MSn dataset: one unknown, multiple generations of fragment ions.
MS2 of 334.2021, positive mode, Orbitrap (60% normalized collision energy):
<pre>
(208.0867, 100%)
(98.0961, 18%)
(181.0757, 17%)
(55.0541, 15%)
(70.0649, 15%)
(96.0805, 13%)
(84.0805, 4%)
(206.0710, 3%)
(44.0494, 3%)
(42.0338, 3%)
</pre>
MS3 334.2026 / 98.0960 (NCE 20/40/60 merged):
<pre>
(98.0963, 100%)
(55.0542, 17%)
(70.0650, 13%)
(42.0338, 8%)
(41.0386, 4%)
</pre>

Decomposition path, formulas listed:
C20H24N5+, minus C14H12N4 gives C6H12N+
1. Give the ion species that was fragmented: [M+H]+
2. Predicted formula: C20H23N5
3. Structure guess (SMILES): CN1CCC(CN(C)c2nc(-c3cccnc3)nc3ccccc23)C1
